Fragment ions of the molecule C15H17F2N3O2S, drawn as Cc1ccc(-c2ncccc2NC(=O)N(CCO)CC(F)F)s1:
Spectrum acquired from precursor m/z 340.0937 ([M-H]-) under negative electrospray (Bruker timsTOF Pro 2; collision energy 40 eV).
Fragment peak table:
66.035/3
84.046/26 <C4H6NO->
110.024/6 <C5H4NO2->
117.045/5
131.061/22
155.061/80
157.042/3
172.055/2
174.025/16
174.038/3 <C10H8NS->
182.049/26
189.049/100 <C10H9N2S->
213.050/8
215.027/45
